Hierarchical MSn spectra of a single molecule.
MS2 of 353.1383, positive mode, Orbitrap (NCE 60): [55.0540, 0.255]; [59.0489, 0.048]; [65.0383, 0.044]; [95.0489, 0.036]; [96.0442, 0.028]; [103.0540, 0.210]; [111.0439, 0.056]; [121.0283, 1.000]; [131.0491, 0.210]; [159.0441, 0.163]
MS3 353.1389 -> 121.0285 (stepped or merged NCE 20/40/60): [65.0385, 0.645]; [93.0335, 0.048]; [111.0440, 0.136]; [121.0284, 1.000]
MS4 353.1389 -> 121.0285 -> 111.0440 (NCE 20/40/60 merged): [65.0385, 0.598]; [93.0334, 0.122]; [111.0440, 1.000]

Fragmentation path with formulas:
C21H21O5+ -(C14H16O3)-> C7H5O2+
In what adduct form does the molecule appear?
[M+H]+
Proposed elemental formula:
C21H20O5
Name:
5-(4-(4-(Prop-2-yn-1-yloxy)benzoyl)phenoxy)pentanoic acid
Proposed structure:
C#CCOc1ccc(C(=O)c2ccc(OCCCCC(=O)O)cc2)cc1
